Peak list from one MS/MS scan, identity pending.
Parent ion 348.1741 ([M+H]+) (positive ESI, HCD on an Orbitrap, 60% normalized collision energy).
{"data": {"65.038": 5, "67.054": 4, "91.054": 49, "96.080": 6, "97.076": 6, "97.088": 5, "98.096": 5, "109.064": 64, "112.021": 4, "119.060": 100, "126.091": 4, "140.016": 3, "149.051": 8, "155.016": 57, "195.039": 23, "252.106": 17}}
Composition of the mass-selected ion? C18H26N3O2S+. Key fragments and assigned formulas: 155.016 C7H7O2S+; 119.060 C7H7N2+; 91.054 C7H7+. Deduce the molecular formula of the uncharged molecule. C18H25N3O2S. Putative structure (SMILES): Cc1ccc(S(=O)(=O)N2CCC(Cn3ccnc3CC)CC2)cc1.
